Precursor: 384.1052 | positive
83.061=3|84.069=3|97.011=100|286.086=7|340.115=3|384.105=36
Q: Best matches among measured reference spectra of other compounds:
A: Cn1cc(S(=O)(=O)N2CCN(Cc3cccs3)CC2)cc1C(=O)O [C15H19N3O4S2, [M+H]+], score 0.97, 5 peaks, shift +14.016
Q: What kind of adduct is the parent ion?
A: [M+H]+
Q: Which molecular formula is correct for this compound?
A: C16H21N3O4S2
Q: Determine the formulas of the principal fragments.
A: 340.115 C15H22N3O2S2+; 286.086 C11H16N3O4S+; 97.011 C5H5S+
Q: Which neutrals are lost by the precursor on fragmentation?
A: CO2 (carbon dioxide) to 340.115
Q: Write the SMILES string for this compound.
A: CCn1cc(S(=O)(=O)N2CCN(Cc3cccs3)CC2)cc1C(=O)O
Q: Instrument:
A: Bruker timsTOF Pro 2
Q: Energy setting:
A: 20 eV
Q: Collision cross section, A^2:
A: 189.7
